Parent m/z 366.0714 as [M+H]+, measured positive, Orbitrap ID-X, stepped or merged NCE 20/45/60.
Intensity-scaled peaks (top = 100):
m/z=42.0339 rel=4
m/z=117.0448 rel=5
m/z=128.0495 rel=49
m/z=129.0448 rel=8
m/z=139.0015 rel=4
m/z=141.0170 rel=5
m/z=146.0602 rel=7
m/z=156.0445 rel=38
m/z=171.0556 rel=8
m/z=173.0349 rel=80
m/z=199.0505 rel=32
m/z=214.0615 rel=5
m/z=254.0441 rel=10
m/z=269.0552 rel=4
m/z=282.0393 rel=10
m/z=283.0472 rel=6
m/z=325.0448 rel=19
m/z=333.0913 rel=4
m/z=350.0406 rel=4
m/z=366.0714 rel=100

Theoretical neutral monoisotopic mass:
365.0634
Formula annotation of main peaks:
325.0448 C17H10FN2O2S+, 199.0505 C11H7N2O2+, 173.0349 C9H5N2O2+, 171.0556 C10H7N2O+, 129.0448 C8H5N2+
Chemical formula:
C19H12FN3O2S
Anyone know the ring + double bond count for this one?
15
Which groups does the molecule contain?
benzene ring; thiophene; aryl fluoride
Proposed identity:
Afizagabar
SMILES:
CC1=NN=C(c2cc3c(F)cccc3s2)c2cc3oc(=O)[nH]c3cc2C1
